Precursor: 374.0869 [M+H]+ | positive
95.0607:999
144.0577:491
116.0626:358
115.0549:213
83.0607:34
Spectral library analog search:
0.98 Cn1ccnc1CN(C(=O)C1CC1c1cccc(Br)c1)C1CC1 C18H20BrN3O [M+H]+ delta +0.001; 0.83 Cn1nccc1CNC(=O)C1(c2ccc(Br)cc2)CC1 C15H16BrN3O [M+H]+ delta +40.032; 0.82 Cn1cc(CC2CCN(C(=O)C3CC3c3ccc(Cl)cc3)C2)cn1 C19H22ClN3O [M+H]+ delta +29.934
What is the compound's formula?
C18H20BrN3O
Fragment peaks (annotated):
116.0626 C9H8+, 115.0549 C9H7+, 95.0607 C5H7N2+
Give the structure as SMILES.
Cn1ccnc1CN(C(=O)C1CC1c1ccc(Br)cc1)C1CC1
Which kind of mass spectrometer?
Bruker timsTOF Pro 2
CE:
60 eV
CCS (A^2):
186.5
